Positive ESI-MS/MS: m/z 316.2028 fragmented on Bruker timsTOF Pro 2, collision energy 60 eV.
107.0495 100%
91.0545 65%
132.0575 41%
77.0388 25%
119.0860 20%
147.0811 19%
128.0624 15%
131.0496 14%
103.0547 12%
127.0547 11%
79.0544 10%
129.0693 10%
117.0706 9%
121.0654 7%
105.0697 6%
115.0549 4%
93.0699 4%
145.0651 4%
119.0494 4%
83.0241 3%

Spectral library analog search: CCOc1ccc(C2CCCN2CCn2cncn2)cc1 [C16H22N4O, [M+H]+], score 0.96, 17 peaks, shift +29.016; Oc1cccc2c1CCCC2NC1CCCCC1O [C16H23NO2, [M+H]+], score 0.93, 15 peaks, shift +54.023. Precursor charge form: [M+H]+. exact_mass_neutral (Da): 315.1947. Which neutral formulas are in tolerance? C18H25N3O2 (+2.7 ppm), C13H25F4N3O (+6.8 ppm), C15H29N3O2S (-8.0 ppm); 18 CHNOPSFCl formulas within 10 ppm. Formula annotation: C18H25N3O2. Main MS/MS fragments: 132.0575 C7H6N3+; 107.0495 C7H7O+; 91.0545 C7H7+. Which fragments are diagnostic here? 91.0545 = benzyl/tropylium, 77.0388 = phenyl. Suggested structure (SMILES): N1(CCCc2nc(C)no2)CCCC1c1ccc(OCC)cc1.
